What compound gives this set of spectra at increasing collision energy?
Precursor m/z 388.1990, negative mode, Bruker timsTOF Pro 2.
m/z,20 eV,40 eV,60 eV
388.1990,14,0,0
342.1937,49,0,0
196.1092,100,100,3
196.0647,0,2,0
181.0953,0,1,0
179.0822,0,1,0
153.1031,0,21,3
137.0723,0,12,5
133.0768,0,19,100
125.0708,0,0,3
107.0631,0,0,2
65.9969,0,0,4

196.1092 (C9H14N3O2-) rules the low-energy spectrum, and 133.0768 (C8H9N2-) rules the high-energy one.
Precursor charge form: [M+HCOO]-. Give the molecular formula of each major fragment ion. 342.1937 C18H24N5O2-; 196.1092 C9H14N3O2-; 153.1031 C8H13N2O-; 137.0723 C7H9N2O-; 133.0768 C8H9N2-. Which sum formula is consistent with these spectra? C18H25N5O2. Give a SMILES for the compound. O=C1CCC(NC(=O)NCCc2cnc(C3CC3)nc2)C2(CCC2)N1.
